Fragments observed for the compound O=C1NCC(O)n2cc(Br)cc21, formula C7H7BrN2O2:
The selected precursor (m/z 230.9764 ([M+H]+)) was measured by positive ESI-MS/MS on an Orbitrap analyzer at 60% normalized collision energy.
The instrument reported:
strong (>30%): 171.9392 83.0362
medium (5-30%): 134.0472 67.0413 60.0441 143.9441 79.0412
